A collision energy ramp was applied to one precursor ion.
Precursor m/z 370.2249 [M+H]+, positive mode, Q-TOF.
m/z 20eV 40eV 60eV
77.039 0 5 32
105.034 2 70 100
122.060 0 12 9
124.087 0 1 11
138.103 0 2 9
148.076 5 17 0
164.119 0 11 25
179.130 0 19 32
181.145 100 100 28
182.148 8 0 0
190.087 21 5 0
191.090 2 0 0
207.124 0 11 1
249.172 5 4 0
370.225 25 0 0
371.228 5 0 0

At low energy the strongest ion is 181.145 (C9H17N4+), but at high energy 105.034 (C7H5O+) outgrows it.
MS2 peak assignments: 207.124 C10H15N4O+, 190.087 C11H12NO2+, 181.145 C9H17N4+, 179.130 C9H15N4+, 164.119 C9H14N3+, 148.076 C9H10NO+, 124.087 C6H10N3+, 122.060 C7H8NO+
Neutral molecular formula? C20H27N5O2
Compound: N-{4-[4-(5-ethyl-1H-1,2,4-triazol-3-yl)piperidin-1-yl]-4-oxobutan-2-yl}benzamide
Output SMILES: CCc1nc(C2CCN(C(=O)CC(C)NC(=O)c3ccccc3)CC2)n[nH]1
